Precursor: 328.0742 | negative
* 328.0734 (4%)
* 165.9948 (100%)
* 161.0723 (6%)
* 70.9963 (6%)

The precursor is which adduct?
[M-H]-
Elemental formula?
C14H14F3N3OS
Annotate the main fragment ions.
165.9948 C5H3F3NS-; 161.0723 C9H9N2O-
functional_groups:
amide; pyridine; thiazole; trifluoromethyl
Top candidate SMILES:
Cc1cc(CNC(=O)c2sc(C(F)(F)F)nc2C)cc(C)n1
MS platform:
Bruker timsTOF Pro 2
Which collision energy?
20 eV
Collision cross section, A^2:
176.6
